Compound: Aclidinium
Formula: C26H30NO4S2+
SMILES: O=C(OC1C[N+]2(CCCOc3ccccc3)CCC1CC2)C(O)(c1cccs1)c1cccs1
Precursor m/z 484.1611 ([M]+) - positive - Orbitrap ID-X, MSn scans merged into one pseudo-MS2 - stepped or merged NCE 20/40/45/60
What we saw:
(79.054, 6)
(95.049, 4)
(96.081, 15)
(98.096, 5)
(107.049, 23)
(110.990, 6)
(112.076, 4)
(122.096, 4)
(124.112, 14)
(128.107, 5)
(135.080, 10)
(140.107, 58)
(168.138, 4)
(216.138, 21)
(262.180, 100)
(484.161, 19)
